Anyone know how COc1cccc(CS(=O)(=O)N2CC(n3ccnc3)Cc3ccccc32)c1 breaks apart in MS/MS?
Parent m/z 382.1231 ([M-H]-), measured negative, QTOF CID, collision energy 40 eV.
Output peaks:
mass/charge	RelativeIntensity
67.0311	0.610
92.0291	0.027
107.0504	1.000
120.0581	0.157
121.0667	0.028
151.0404	0.521
167.0168	0.026
184.0194	0.319
185.0330	0.027
198.1036	0.186
302.1279	0.028
